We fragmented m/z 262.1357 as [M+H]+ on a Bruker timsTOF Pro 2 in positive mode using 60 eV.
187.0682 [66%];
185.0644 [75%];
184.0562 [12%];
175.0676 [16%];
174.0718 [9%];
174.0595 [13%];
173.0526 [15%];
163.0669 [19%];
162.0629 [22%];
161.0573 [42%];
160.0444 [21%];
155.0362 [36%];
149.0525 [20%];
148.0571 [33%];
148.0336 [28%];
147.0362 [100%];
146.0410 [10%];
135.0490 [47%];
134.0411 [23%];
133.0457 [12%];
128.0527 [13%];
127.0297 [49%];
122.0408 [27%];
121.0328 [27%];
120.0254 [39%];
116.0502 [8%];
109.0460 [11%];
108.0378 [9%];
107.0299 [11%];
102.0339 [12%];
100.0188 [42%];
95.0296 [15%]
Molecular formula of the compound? C14H16FN3O
What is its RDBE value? 8
Moieties: amide; aniline nitrogen; nitrile; benzene ring; piperidine; aryl fluoride
In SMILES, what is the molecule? CNC(=O)C1CCCN(c2cccc(F)c2C#N)C1
